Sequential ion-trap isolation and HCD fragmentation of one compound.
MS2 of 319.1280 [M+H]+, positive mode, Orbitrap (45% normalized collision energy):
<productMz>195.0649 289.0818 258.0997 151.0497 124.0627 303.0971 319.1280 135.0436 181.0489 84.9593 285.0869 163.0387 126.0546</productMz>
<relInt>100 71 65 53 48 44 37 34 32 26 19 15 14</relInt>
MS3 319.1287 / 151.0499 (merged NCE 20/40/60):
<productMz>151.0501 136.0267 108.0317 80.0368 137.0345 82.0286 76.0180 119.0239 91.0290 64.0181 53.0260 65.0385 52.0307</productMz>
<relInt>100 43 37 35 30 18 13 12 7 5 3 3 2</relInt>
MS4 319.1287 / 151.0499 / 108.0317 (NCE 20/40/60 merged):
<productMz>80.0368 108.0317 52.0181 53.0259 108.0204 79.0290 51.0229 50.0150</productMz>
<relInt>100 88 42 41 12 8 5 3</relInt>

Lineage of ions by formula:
C16H19N2O5+, minus C9H12O3 gives C7H7N2O2+, minus C2H3O gives C5H4N2O+
What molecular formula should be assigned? C16H18N2O5
Compound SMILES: COc1ccc(NC(=O)c2cc(OC)c(OC)c(OC)c2)cn1
